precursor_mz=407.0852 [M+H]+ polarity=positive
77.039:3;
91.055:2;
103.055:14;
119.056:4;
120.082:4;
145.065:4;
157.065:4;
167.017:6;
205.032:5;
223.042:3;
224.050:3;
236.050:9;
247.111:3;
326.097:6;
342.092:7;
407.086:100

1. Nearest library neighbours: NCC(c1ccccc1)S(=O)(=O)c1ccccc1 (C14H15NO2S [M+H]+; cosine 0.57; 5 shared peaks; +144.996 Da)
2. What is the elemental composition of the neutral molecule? C17H18N4O4S2
3. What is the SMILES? CS(=O)(=O)c1ccc2ncnc(NCCc3ccc(S(N)(=O)=O)cc3)c2c1
4. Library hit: 4-{2-[(6-methanesulfonylquinazolin-4-yl)amino]ethyl}benzene-1-sulfonamide
5. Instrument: Bruker timsTOF Pro 2
6. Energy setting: 20/40/60 eV combined
7. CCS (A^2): 188.0
